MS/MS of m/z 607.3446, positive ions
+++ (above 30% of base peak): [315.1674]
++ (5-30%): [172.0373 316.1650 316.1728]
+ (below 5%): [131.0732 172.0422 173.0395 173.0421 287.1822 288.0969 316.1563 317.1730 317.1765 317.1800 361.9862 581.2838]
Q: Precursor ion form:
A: [2M+Na]+
Q: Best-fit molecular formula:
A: C16H24N2O3
Q: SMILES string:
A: C(=O)(NC(C)CCC1CCCO1)c1c(C)cc(C)[nH]c1=O
Q: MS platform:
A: Bruker timsTOF Pro 2
Q: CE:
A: 20/40/60 eV combined
